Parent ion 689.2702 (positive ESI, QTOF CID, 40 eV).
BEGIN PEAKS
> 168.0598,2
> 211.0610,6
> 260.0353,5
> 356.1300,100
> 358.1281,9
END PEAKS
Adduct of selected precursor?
[2M+Na]+
Provide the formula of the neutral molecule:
C18H23NO3S
Assign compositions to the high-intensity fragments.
356.1300 C18H23NNaO3S+; 260.0353 C11H11NNaO3S+
Functional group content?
methoxy, benzene ring
Report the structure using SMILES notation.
COc1ccc(-c2nc(CS(=O)CC3CCCCC3)co2)cc1
Any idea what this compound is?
4-(cyclohexylmethanesulfinylmethyl)-2-(4-methoxyphenyl)-1,3-oxazole
